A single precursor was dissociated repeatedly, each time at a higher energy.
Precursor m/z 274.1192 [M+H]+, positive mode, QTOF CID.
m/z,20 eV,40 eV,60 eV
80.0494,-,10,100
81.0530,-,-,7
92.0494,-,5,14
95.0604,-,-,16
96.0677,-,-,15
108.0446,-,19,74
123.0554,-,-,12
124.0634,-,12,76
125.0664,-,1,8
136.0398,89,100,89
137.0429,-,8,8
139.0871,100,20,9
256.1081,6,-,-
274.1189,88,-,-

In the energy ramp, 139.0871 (C7H11N2O+) starts as the base peak and 80.0494 (C5H6N+) ends as it.
Formula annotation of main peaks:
139.0871 C7H11N2O+; 136.0398 C7H6NO2+; 124.0634 C6H8N2O+; 123.0554 C6H7N2O+; 108.0446 C6H6NO+; 96.0677 C5H8N2+; 95.0604 C5H7N2+; 92.0494 C6H6N+
Which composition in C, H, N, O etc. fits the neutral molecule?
C14H15N3O3
Output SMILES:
c1(C(=O)Nc2nc(C)ccc2OC)ccc(C)[nH]c1=O
